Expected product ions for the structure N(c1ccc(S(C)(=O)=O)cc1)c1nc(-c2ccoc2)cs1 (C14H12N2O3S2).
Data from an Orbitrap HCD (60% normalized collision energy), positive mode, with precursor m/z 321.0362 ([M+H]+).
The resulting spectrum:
53.038;0.09
80.049;0.18
97.010;0.60
110.006;0.06
111.013;0.06
112.021;0.33
118.052;0.06
140.016;0.23
149.029;0.05
150.024;0.04
213.048;0.38
214.056;0.27
241.043;0.39
242.051;1.00
274.041;0.09
292.034;0.09
